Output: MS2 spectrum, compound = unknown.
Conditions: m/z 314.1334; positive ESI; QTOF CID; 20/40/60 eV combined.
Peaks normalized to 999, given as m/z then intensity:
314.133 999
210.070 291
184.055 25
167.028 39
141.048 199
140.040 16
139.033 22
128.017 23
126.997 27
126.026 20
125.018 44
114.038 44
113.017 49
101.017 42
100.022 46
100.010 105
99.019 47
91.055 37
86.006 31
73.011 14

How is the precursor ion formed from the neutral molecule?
[M+H]+
Parent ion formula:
C17H20N3OS+
Annotate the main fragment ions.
210.070 C9H12N3OS+, 141.048 C6H9N2S+, 125.018 C5H5N2S+, 113.017 C4H5N2S+, 100.010 C3H4N2S+
Anyone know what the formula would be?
C17H19N3OS
Ring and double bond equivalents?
10
Can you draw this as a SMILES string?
O=C(NC1CC(c2ccccc2)C1)c1cnc(NC2CC2)s1
